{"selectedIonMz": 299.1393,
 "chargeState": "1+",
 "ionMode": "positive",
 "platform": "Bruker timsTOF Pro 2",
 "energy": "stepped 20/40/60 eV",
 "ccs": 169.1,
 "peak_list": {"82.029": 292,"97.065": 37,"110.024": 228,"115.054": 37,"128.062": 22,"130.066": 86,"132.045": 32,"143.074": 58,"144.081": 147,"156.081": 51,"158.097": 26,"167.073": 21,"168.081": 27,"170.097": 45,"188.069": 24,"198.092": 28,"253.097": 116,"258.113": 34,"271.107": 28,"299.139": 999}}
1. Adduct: [M+H]+
2. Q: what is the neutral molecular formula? C17H18N2O3
3. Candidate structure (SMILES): Cc1cc(C(=O)N2CC3(CCOCC3)c3ccccc32)on1
